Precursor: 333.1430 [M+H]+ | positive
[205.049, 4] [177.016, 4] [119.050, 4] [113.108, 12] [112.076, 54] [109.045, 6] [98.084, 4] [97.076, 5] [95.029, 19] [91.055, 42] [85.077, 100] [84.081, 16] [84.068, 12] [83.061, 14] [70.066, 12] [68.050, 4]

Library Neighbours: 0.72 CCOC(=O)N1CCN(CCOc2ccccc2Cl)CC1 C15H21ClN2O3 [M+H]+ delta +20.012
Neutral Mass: 332.1348
Formula: C15H19F3N2O3
Fragments: 112.076 C6H10NO+, 85.077 C4H9N2+, 84.081 C5H10N+, 84.068 C4H8N2+, 83.061 C4H7N2+
Name: 1-(4-{2-[4-(trifluoromethoxy)phenoxy]ethyl}piperazin-1-yl)ethan-1-one
Smiles: CC(=O)N1CCN(CCOc2ccc(OC(F)(F)F)cc2)CC1
Instrument: Bruker timsTOF Pro 2
Collision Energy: 60 eV
Ccs: 180.5
